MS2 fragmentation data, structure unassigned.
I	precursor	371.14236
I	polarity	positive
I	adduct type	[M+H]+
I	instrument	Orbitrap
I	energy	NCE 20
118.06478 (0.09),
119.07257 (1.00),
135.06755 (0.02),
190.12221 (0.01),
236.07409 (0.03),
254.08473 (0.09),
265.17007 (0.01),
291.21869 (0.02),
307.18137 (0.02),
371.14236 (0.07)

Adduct [M+H]+ -> M = 371.14236 - 1.0073 = 370.1351 Da
Formula: C20H22N2O3S, -0.1 ppm, RDBE 11 (one of 53 candidates at 5 ppm).
Consistent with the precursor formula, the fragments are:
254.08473 C12H16NO3S+, loss of C8H7N
119.07257 C8H9N+, loss of C12H14NO3S
118.06478 C8H8N+, loss of C12H15NO3S
Cleavage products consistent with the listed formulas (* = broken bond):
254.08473 *S(=O)(=O)c1ccc2c(c1)CCN(C(C)=O)CC2
119.07257 *N1CCc2ccccc21
118.06478 *N1CCc2ccccc21
The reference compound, CC(=O)N1CCc2ccc(S(=O)(=O)N3CCc4ccccc43)cc2CC1, has the formula C20H22N2O3S.
